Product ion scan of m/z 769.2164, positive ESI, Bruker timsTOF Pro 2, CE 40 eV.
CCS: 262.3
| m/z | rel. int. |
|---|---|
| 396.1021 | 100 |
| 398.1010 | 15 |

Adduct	[2M+Na]+
Formula	C15H23N3O4S2
